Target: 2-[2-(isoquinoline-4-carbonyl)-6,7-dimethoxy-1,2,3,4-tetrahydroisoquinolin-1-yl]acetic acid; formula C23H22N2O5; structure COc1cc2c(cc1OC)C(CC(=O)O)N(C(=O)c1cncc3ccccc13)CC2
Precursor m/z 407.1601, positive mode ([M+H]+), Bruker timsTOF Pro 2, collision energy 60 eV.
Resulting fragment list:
**30-100%** 128.050, 156.045, 192.102
**5-30%** 148.076, 158.061, 176.071, 177.079, 185.072
**0-5%** 101.039, 131.072, 157.076, 159.069
